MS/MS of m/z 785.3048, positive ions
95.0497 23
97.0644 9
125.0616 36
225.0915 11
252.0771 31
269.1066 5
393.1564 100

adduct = [2M+H]+
formula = C21H20N4O4
fragments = 393.1564 C21H21N4O4+, 252.0771 C14H10N3O2+, 125.0616 C7H9O2+
smiles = c1coc(C(COC)NC(=O)c2cccc(-c3c[nH]c4nc(=O)n(C)c-4c3)c2)c1
name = N-[1-(furan-2-yl)-2-methoxyethyl]-3-{1-methyl-2-oxo-1H,2H,4H-imidazo[4,5-b]pyridin-6-yl}benzamide
instrument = Bruker timsTOF Pro 2
collision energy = 60 eV
ccs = 285.8
